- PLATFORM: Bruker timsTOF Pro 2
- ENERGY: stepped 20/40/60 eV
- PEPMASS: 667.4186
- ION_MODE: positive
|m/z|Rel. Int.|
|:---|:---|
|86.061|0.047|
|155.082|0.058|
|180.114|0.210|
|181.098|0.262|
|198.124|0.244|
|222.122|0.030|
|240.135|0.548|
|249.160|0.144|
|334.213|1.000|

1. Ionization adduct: [2M+H]+
2. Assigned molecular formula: C18H27N3O3
3. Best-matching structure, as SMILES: CC(=O)N1CCN(C(=O)c2cc(C(C)C)on2)CC12CCCCC2
